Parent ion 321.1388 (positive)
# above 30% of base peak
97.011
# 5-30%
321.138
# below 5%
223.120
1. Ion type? [M+H]+
2. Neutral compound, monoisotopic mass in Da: 320.1307
3. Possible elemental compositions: C23H16N2 (+0.5 ppm), C15H20N4O2S (+2.6 ppm), C13H25N2O3PS (-2.6 ppm), C8H20F3N6O2P (-6.9 ppm), C7H19ClF2N8O2 (+8.6 ppm); 48 CHNOPSFCl formulas within 10 ppm
4. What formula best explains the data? C15H20N4O2S
5. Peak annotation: 97.011 C5H5S+
6. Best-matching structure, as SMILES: Cc1noc(CCC(=O)N2CCN(Cc3cccs3)CC2)n1
7. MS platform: Bruker timsTOF Pro 2
8. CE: 20 eV
